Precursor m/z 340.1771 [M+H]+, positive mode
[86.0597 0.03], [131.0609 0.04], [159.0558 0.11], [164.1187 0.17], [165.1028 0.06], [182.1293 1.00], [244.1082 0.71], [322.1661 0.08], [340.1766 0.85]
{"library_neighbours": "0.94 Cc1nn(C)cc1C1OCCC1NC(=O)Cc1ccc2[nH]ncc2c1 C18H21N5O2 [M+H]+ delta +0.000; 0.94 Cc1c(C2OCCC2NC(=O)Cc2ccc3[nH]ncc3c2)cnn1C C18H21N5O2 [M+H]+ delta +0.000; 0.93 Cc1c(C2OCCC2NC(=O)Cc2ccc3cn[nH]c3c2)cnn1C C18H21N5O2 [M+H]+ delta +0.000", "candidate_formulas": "C10H23ClFN9O (0.0 ppm), C18H21N5O2 (+0.9 ppm), C13H21F4N5O (+4.7 ppm); 33 CHNOPSFCl formulas within 10 ppm", "formula": "C18H21N5O2", "smiles": "Cc1nn(C)cc1C1OCCC1NC(=O)Cc1ccc2cn[nH]c2c1", "name": "N-[(2R,3S)-2-(1,3-dimethyl-1H-pyrazol-4-yl)oxolan-3-yl]-2-(1H-indazol-6-yl)acetamide", "instrument": "Bruker timsTOF Pro 2", "collision_energy": "20 eV", "ccs": "172.6"}
